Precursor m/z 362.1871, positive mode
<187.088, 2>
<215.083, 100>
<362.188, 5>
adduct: [M+H]+
candidate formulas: C14H25ClFN7O (+1.4 ppm), C22H23N3O2 (+2.2 ppm), C20H28NO3P (-2.4 ppm); 57 CHNOPSFCl formulas within 10 ppm
formula: C22H23N3O2
precursor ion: C22H24N3O2+
fragments: 215.083 C12H11N2O2+
smiles: Cc1cccc2c1N(C(=O)CCCc1nnc(-c3ccccc3)o1)CCC2
instrument: Bruker timsTOF Pro 2
collision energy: 20 eV
ccs: 192.4
